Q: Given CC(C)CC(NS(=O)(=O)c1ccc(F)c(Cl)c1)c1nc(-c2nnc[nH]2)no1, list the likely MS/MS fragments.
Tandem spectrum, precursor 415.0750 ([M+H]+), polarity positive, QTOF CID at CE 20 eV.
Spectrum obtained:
strong (>30%): 415.077 [C15H17ClFN6O3S+] 278.042 [C11H14ClFNO2S+] 138.042 [C4H4N5O+]
medium (5-30%): 221.979 [C7H6ClFNO2S+] 192.953 [C6H3ClFO2S+] 235.995
CCS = 198.8
